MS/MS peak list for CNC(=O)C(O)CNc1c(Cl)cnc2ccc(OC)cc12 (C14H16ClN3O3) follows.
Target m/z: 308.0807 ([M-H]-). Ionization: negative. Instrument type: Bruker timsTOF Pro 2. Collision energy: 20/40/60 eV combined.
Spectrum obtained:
strong (>30%): 192.010 207.033 215.083 249.044 308.081
medium (5-30%): 169.040 182.048 185.035 217.017 221.049 272.104 290.071
Collision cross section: 166.3
